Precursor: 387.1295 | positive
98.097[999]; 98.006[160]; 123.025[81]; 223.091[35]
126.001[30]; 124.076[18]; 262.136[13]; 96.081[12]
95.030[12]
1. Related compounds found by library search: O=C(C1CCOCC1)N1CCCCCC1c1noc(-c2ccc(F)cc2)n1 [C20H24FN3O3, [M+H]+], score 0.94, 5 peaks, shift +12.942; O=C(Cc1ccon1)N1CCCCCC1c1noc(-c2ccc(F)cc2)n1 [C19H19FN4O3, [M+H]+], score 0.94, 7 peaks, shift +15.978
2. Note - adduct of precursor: [M+H]+
3. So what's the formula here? C19H19FN4O2S
4. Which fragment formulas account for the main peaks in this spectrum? 126.001 C5H4NOS+; 98.097 C6H12N+; 98.006 C4H4NS+
5. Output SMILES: O=C(Cc1cscn1)N1CCCCCC1c1noc(-c2ccc(F)cc2)n1
6. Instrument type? Bruker timsTOF Pro 2
7. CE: 40 eV
8. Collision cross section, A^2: 194.7
